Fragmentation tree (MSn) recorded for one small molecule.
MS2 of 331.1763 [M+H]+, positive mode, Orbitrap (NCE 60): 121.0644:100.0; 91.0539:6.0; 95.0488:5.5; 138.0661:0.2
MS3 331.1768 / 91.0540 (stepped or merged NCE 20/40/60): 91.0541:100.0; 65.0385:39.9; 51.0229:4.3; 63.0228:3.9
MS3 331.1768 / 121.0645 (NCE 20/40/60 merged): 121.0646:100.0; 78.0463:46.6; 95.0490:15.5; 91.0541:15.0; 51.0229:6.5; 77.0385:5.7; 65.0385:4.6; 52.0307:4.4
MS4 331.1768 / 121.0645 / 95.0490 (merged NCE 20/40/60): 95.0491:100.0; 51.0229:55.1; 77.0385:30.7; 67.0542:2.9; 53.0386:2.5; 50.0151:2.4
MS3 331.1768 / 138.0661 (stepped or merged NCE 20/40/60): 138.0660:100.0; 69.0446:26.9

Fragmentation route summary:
C17H23N4O3+, minus C10H16N4O3 gives C7H7+
C17H23N4O3+, minus C9H14N4O2 gives C8H9O+, minus C2H2 gives C6H7O+
1. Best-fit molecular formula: C17H22N4O3
2. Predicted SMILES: COc1ccc(Cn2ccc(NC(=O)N3CCOC(C)C3)n2)cc1
3. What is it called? N-{1-[(4-methoxyphenyl)methyl]-1H-pyrazol-3-yl}-2-methylmorpholine-4-carboxamide
